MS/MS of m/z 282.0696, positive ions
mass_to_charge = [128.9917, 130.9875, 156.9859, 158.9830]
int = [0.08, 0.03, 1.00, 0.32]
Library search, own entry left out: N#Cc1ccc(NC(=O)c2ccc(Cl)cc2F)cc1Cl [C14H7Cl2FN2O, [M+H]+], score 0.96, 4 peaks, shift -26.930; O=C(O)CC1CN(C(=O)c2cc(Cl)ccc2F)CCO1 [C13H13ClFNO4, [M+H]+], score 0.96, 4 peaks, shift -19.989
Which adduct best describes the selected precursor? [M+H-CH3OH]+
Formula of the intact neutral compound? C15H17ClFNO3
What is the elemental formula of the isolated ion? C14H14ClFNO2+
What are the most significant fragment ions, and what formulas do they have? 156.9859 C7H3ClFO+; 128.9917 C6H3ClF+
How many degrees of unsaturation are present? 7
In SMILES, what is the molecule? O=C(CC1CCCCN1C(=O)c1cc(Cl)ccc1F)OC
MS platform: Bruker timsTOF Pro 2
Collision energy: 40 eV
CCS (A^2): 158.1
